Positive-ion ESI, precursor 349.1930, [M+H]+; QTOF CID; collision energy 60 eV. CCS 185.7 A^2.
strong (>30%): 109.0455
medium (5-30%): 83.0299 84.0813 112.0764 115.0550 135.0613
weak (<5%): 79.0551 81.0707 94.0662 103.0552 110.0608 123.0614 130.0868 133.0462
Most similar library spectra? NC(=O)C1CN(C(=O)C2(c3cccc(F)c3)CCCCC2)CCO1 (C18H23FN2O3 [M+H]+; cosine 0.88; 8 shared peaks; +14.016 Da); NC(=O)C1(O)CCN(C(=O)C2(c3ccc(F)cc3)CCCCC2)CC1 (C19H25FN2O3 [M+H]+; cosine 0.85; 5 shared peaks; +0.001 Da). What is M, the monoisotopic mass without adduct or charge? 348.1849. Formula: C19H25FN2O3. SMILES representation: C1(C(NC(=O)N2CCC(C(=O)O)CC2)c2cccc(F)c2)CCCC1.
